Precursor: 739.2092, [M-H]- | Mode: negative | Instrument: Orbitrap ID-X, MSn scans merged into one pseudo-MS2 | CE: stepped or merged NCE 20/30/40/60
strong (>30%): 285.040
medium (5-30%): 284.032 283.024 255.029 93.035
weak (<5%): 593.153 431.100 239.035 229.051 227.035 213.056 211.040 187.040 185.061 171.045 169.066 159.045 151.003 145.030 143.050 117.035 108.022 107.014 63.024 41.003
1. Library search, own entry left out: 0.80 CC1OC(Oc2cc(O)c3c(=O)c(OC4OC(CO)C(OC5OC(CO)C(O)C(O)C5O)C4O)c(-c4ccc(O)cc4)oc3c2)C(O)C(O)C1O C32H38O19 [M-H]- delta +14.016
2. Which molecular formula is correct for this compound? C33H40O19
3. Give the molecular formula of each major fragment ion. 285.040 C15H9O6-; 284.032 C15H8O6-; 283.024 C15H7O6-; 255.029 C14H7O5-; 93.035 C6H5O-
4. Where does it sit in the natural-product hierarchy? Shikimates and Phenylpropanoids / Flavonoids
5. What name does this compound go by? Grosvenorine
6. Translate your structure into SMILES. CC1OC(Oc2c(-c3ccc(O)cc3)oc3cc(OC4OC(C)C(O)C(O)C4OC4OC(CO)C(O)C(O)C4O)cc(O)c3c2=O)C(O)C(O)C1O
7. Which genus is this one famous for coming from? Sedum
